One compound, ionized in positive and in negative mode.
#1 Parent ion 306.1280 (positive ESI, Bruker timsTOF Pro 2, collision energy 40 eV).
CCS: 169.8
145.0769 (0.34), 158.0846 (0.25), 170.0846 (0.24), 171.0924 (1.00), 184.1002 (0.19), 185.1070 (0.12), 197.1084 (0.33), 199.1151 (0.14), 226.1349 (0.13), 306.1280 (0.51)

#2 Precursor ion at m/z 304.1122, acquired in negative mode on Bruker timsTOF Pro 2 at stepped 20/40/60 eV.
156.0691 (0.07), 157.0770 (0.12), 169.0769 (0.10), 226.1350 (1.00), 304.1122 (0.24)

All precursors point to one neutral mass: 305.1207 from 306.1280 as [M+H]+, 305.1195 from 304.1122 as [M-H]-.
Composition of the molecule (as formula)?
C15H19N3O2S
What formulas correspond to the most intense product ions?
from the [M+H]+ precursor, 197.1084 C13H13N2+, 171.0924 C11H11N2+, 170.0846 C11H10N2+, 158.0846 C10H10N2+, 145.0769 C9H9N2+
Proposed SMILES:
CS(=O)(=O)N1CCCC(c2nc(-c3ccccc3)c[nH]2)C1
